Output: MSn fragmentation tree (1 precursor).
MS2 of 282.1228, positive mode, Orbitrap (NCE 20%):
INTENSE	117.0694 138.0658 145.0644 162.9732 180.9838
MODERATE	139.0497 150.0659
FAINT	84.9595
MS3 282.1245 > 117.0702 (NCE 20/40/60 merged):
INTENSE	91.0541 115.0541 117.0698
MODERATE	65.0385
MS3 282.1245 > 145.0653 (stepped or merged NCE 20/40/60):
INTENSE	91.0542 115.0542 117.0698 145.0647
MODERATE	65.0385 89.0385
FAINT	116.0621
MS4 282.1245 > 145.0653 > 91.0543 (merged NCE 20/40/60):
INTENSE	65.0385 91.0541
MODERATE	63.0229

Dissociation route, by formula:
C16H16N3O2+ -(C7H7N3O2)-> C9H9+
C16H16N3O2+ -(C6H7N3O)-> C10H9O+ -(C3H2O)-> C7H7+
adduct: [M+H-H2O]+
formula: C16H17N3O3
smiles: Cc1cc(C(=O)NCC(Cc2ccccc2)C(=O)O)ncn1
